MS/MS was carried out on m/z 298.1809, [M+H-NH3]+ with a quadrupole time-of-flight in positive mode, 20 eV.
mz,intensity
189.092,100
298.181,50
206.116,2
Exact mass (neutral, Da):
314.1994
Formula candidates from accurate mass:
C19H26N2O2 (+2.4 ppm), C9H27FN8OS (-3.5 ppm), C16H30ClF3 (+4.3 ppm), C14H26F4N2O (+6.5 ppm); 18 CHNOPSFCl formulas within 10 ppm
MolecularFormula:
C19H26N2O2
Interpreted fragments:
189.092 C12H13O2+
Substructures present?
amide, primary amine, benzene ring
Predicted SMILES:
c1cc(C2CCOCC2)ccc1C(=O)NC1CC(N)C12CCC2
